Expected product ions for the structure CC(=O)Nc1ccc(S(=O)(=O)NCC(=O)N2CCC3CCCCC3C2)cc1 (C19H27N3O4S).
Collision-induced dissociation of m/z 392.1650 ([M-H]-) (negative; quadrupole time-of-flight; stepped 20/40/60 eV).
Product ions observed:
392.1636 -- 100 (C19H26N3O4S-); 346.0915 -- 30; 92.0499 -- 18 (C6H6N-); 219.0332 -- 13; 344.1182 -- 11; 316.0811 -- 10; 118.0303 -- 8 (C7H4NO-); 345.0910 -- 5 (C17H17N2O4S-); 89.0237 -- 5
Ion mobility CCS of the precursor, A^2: 194.1
